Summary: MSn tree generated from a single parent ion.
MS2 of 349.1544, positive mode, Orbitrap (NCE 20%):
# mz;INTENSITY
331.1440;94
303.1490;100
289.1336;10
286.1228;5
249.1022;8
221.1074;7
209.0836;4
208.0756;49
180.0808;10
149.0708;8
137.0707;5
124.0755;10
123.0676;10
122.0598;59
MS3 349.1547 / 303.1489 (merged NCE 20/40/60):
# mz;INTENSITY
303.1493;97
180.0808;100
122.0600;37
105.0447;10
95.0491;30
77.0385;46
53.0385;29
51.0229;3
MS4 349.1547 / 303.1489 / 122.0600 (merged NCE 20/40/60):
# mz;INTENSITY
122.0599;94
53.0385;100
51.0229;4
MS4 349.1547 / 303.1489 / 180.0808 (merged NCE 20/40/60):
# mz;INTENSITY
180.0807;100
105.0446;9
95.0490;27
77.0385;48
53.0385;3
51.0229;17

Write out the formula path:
C21H21N2O3+, minus CH2O2 gives C20H19N2O+, minus C13H11N gives C7H8NO+
C21H21N2O3+, minus CH2O2 gives C20H19N2O+, minus C7H9NO gives C13H10N+
Question: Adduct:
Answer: [M+H]+
Question: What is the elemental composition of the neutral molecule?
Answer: C21H20N2O3
Question: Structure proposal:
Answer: CC(=NNC(=O)C(O)(c1ccccc1)c1ccccc1)c1ccc(C)o1
